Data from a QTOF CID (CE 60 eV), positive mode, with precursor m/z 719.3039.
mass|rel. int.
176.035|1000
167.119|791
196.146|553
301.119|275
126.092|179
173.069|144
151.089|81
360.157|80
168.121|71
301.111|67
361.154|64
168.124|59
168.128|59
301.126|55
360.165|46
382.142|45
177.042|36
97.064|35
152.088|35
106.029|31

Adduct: [2M+H]+
Neutral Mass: 359.1481
Formula: C18H21N3O5
Rdbe: 10
Smiles: CNC(=O)C12CCOCC1CN(C(=O)c1cccc3c1oc(=O)n3C)C2
